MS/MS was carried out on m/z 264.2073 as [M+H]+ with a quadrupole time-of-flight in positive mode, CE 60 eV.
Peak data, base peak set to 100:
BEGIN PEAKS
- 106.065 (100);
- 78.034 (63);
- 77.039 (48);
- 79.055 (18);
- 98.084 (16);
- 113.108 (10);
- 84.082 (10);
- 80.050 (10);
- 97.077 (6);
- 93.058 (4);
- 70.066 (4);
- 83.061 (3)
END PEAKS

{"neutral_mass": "263.1998", "precursor_ion": "C15H26N3O+", "formula": "C15H25N3O", "groups": "alcohol; tertiary amine; pyridine; piperazine", "smiles": "CC(O)CN1CCN(C(C)c2cccnc2)CC1C"}
